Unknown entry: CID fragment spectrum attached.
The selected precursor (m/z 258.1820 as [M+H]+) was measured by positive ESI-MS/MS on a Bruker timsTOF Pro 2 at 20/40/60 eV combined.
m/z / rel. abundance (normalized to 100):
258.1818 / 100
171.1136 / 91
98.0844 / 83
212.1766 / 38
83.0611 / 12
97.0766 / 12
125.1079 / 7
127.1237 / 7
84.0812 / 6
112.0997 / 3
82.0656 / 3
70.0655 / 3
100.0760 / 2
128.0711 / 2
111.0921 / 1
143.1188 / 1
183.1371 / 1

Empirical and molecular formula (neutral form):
C12H23N3O3
Functional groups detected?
carboxylic acid, amide, tertiary amine, piperazine
Enter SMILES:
CC(C)NC(=O)CN1CCN(C(C)C(=O)O)CC1
What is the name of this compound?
2-(4-{[(propan-2-yl)carbamoyl]methyl}piperazin-1-yl)propanoic acid
